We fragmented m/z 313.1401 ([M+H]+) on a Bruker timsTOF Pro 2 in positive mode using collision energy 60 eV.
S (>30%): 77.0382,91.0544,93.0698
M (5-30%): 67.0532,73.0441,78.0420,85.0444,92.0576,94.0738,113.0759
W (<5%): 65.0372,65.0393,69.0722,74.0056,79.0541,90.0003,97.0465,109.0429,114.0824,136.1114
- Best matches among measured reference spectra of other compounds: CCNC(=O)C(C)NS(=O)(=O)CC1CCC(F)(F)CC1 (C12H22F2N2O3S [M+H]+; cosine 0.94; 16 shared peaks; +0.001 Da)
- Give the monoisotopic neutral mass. 312.1319
- Candidate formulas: C12H22F2N2O3S (+2.9 ppm), C12H17FN6O3 (-5.7 ppm), C10H22ClFN6S (+9.3 ppm); 39 CHNOPSFCl formulas within 10 ppm
- Identify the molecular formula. C12H22F2N2O3S
- Structure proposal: CCNC(=O)C(C)NS(=O)(=O)CC1CCCCC1(F)F
